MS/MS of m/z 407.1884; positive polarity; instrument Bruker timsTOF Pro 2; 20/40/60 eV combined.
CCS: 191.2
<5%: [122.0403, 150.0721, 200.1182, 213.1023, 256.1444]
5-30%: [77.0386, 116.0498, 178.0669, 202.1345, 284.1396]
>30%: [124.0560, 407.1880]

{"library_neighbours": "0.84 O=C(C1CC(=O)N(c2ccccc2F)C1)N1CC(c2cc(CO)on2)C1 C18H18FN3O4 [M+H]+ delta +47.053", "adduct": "[M+H]+", "candidate_formulas": "C23H23FN4O2 (+1.5 ppm), C15H30N6O3S2 (-2.4 ppm), C22H27FO6 (+4.8 ppm), C19H32Cl2N2O3 (+5.2 ppm), C15H30F3N2O5P (-8.2 ppm); 126 CHNOPSFCl formulas within 10 ppm", "formula": "C23H23FN4O2", "fragments": "284.1396 C16H18N3O2+; 256.1444 C15H18N3O+; 200.1182 C12H14N3+; 178.0669 C10H9FNO+; 124.0560 C7H7FN+; 122.0403 C7H5FN+; 116.0498 C8H6N+; 77.0386 C6H5+", "diagnostic_ions": "77.0386 = phenyl", "smiles": "N#Cc1ccc(CN2CCN(C(=O)C3CC(=O)N(c4ccccc4F)C3)CC2)cc1", "name": "4-({4-[1-(2-fluorophenyl)-5-oxopyrrolidine-3-carbonyl]piperazin-1-yl}methyl)benzonitrile"}
